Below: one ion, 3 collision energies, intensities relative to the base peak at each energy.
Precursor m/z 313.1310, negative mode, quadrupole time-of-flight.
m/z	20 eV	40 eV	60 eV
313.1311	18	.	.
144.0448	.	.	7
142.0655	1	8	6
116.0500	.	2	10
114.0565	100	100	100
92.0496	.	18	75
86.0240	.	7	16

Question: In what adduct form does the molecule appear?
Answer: [M-H]-
Question: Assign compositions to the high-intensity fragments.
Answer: 114.0565 C5H8NO2-; 92.0496 C6H6N-; 86.0240 C3H4NO2-
Question: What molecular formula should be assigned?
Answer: C16H18N4O3
Question: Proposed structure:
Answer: Cc1c(CC(=O)N(CC(=O)O)C2CC2)nnn1-c1ccccc1
Question: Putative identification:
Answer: 2-[N-cyclopropyl-2-(5-methyl-1-phenyl-1H-1,2,3-triazol-4-yl)acetamido]acetic acid
